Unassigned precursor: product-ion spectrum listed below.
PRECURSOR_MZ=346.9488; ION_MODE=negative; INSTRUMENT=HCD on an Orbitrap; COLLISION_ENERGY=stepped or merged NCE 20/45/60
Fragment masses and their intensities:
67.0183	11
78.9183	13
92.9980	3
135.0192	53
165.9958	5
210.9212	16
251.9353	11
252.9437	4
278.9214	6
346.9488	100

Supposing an [M-H]- ion, M works out to 346.9488 + 1.0073 = 347.9561 Da.
The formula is C14H9BrN2O2S (-2.1 ppm, RDBE 11).
Can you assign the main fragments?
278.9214 C10H4BrN2OS-, loss of C4H4O
252.9437 C9H6BrN2S-, loss of C5H2O2
251.9353 C9H5BrN2S-, loss of C5H3O2
78.9183 Br-, loss of C14H8N2O2S; bromide
67.0183 C4H3O-, loss of C10H5BrN2OS
Answer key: N-[4-(4-bromophenyl)-1,3-thiazol-2-yl]-2-furamide (C14H9BrN2O2S); SMILES O=C(Nc1nc(-c2ccc(Br)cc2)cs1)c1ccco1
